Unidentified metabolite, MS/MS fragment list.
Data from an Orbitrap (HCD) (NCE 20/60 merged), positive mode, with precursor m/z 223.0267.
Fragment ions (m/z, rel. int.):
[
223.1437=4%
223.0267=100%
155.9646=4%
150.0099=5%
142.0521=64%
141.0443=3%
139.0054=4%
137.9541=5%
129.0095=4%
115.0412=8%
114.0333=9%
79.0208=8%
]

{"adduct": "[M+H]+", "neutral_mass": "222.0196", "precursor_ion": "C10H8ClN2O2+", "fragments": "142.0521 C9H6N2+, 141.0443 C9H5N2+", "formula": "C10H7ClN2O2", "rdbe": "8", "groups": "carboxylic acid; benzene ring; pyrazole; aryl chloride", "smiles": "O=C(O)c1ccn(-c2ccc(Cl)cc2)n1", "name": "1-(4-chlorophenyl)-1H-pyrazole-3-carboxylic acid"}
